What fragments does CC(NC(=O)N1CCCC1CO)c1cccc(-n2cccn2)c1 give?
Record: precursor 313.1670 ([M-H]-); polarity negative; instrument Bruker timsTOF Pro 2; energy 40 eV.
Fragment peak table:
(67.031, 3)[C3H3N2-] (143.062, 100)[C9H7N2-] (197.058, 13) (212.082, 7)[C12H10N3O-]
